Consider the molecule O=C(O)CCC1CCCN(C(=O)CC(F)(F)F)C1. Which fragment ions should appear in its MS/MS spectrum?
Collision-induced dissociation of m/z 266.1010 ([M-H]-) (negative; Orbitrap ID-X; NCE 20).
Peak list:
206.0816 / 100
246.0942 / 51
86.9883 / 44
162.0918 / 25
226.0879 / 24
138.0919 / 23
156.1024 / 6
180.1024 / 6
108.9902 / 3
